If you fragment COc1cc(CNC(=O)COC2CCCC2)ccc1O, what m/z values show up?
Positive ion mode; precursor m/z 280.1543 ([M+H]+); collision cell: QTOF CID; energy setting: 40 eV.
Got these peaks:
| m/z | rel. int. | ion |
|---|---|---|
| 77.0388 | 3 | C6H5+ |
| 79.0544 | 3 | C6H7+ |
| 94.0390 | 9 |  |
| 109.0644 | 3 | C7H9O+ |
| 122.0350 | 6 | C7H6O2+ |
| 135.0437 | 2 | C8H7O2+ |
| 137.0599 | 100 | C8H9O2+ |
Collision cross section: 253.6
